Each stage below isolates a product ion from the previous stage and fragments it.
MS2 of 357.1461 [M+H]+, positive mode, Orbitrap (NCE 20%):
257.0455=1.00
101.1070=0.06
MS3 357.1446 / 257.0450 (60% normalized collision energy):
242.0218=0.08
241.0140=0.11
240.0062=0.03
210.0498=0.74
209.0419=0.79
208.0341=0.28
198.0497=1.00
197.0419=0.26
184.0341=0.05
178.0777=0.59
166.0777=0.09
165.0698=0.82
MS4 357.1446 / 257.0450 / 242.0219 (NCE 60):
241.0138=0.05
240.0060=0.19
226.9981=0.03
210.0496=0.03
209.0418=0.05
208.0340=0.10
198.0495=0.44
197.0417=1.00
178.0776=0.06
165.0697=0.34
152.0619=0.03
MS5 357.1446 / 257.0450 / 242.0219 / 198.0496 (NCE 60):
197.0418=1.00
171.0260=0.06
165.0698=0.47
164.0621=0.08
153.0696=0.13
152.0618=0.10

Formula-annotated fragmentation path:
C20H25N2S2+, minus C5H12N2 gives C15H13S2+, minus CH3 gives C14H10S2+, minus CS gives C13H10S+
FORMULA	C20H24N2S2
SMILES	CSc1ccc2c(c1)C(N1CCN(C)CC1)Cc1ccccc1S2
NAME	methiothepin
